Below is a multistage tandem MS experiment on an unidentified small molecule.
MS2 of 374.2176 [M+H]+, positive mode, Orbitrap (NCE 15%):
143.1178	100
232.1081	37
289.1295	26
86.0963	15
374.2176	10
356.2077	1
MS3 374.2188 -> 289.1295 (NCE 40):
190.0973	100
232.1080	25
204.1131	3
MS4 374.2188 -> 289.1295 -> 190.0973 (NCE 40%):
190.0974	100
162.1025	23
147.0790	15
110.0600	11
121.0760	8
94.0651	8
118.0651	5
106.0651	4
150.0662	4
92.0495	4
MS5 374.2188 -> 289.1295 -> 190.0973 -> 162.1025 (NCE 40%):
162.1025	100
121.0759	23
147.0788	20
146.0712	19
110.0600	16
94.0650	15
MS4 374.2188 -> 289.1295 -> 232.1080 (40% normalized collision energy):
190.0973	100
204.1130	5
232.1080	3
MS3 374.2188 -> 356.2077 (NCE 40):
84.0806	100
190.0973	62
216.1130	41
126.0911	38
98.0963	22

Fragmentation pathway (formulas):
C19H28N5O3+ -(C5H11N)-> C14H17N4O3+ -(C4H5NO2)-> C10H12N3O+ -(CO)-> C9H12N3+
C19H28N5O3+ -(C5H11N)-> C14H17N4O3+ -(C2H3NO)-> C12H14N3O2+
C19H28N5O3+ -(H2O)-> C19H26N5O2+
{"formula": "C19H27N5O3", "smiles": "Cc1nn(C)c2[nH]c(=O)c(CCC(=O)NCC(=O)N3CCCCC3)c(C)c12"}
